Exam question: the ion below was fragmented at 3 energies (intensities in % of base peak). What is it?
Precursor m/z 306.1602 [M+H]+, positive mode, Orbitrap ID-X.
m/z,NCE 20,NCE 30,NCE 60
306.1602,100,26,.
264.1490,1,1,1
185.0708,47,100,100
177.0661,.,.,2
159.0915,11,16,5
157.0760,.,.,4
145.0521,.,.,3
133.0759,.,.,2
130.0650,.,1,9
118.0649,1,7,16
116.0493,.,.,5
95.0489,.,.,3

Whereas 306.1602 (C19H20N3O+) is the most intense fragment under gentle conditions, 185.0708 (C11H9N2O+) prevails under harsh ones.
Which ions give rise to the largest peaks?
185.0708 C11H9N2O+, 159.0915 C10H11N2+, 118.0649 C8H8N+
Composition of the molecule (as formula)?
C19H19N3O
Please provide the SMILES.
CCc1ccccc1NC(=O)c1cnn(-c2ccccc2)c1C
